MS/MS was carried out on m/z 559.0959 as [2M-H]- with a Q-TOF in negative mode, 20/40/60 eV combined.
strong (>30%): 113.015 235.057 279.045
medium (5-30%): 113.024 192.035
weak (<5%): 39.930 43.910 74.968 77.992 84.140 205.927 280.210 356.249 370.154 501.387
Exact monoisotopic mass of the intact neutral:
280.0518
MolecularFormula:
C12H12N2O4S
Which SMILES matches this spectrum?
Cc1cc(C(=O)NCc2nc(C(=O)O)cs2)c(C)o1
Name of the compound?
2-{[(2,5-dimethylfuran-3-yl)formamido]methyl}-1,3-thiazole-4-carboxylic acid
